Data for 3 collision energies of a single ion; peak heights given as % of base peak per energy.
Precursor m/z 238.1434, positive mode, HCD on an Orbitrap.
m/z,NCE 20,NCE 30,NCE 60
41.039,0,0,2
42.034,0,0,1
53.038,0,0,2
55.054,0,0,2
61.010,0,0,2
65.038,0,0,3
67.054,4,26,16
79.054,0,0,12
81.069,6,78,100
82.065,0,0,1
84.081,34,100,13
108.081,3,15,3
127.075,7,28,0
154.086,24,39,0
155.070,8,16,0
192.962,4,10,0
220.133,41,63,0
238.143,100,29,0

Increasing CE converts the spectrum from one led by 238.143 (C13H20NO3+) to one led by 81.069 (C6H9+).
adduct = [M+H-H2O]+
formula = C13H21NO4
smiles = O=C(O)C1CCCC(C(=O)NCC2(CO)CC2)C1
